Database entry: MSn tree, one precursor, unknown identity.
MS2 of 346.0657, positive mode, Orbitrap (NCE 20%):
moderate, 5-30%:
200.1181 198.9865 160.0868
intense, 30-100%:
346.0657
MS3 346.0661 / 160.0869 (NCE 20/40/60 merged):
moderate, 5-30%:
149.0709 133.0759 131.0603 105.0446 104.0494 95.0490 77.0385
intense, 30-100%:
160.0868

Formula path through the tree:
C15H17BrN5+, minus C6H7BrN2 gives C9H10N3+
adduct: [M+H]+
formula: C15H16BrN5
smiles: Cc1cc(C)c(C#N)c(N2CC(Cn3cc(Br)cn3)C2)n1
name: 2-{3-[(4-bromo-1H-pyrazol-1-yl)methyl]azetidin-1-yl}-4,6-dimethylpyridine-3-carbonitrile
